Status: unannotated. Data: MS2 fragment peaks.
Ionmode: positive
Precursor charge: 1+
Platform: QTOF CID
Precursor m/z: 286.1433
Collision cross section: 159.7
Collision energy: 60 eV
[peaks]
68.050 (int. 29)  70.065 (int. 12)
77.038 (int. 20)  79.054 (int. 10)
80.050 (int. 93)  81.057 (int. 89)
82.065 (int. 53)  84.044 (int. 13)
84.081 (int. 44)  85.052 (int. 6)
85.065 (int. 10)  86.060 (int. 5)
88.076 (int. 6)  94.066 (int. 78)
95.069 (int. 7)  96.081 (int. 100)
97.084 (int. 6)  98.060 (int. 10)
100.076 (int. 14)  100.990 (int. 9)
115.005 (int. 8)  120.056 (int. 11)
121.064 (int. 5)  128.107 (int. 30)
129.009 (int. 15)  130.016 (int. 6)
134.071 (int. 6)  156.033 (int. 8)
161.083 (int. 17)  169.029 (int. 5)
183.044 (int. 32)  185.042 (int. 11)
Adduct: [M+H]+
Neutral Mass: 285.1356
Precursor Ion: C12H21ClN5O+
Formula: C12H20ClN5O
Rdbe: 5
Smiles: Nc1ncnc(N(C)CC2CC(OC)CN2C)c1Cl
